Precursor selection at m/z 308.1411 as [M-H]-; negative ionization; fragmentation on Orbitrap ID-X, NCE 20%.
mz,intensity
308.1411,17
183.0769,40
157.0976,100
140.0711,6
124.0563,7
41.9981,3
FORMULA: C15H20FN3O3
SMILES: Cc1cc(F)cc(NC(=O)NC2CCN(CC(=O)O)CC2)c1
